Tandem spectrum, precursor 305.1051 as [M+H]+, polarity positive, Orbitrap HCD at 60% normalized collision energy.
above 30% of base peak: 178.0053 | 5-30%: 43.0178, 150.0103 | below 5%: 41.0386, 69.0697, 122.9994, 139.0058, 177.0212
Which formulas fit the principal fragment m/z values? 178.0053 C9H5ClNO+, 150.0103 C8H5ClN+, 69.0697 C5H9+
Ion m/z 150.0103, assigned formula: C8H5ClN+
What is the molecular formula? C16H17ClN2O2
Note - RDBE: 9
Which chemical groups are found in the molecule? amide, benzene ring, aryl chloride
Putative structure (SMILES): Cc1onc(-c2ccccc2Cl)c1C(=O)NC1CCCC1
